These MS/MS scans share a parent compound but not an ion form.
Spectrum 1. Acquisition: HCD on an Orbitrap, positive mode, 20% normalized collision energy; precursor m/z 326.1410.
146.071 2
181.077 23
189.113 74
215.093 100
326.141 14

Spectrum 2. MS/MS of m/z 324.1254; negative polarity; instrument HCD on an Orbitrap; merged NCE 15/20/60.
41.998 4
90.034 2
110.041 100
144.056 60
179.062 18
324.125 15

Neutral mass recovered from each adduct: 325.1337 from 326.1410 as [M+H]+, 325.1327 from 324.1254 as [M-H]-.
Question: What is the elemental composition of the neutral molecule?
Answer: C17H16FN5O
Question: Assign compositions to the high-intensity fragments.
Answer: from the [M-H]- precursor, 144.056 C8H6N3-; 110.041 C6H5FN-; 41.998 CNO-
Question: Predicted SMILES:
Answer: O=C(NCCn1ccc(-c2ccccn2)n1)Nc1ccc(F)cc1
